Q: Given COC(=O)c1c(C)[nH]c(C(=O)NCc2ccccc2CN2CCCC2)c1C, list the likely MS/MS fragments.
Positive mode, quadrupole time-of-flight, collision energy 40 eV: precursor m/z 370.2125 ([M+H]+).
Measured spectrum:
30-100%: 120.082 [C8H10N+]	174.128 [C12H16N+]	180.066 [C9H10NO3+] | 5-30%: 105.071 [C8H9+]	146.061 [C9H8NO+]	191.155 [C12H19N2+]	196.113	217.135 [C13H17N2O+]	224.108 [C15H14NO+]	256.134 | 0-5%: 93.071 [C7H9+]	120.045 [C7H6NO+]	148.040 [C8H6NO2+]
CCS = 194.9
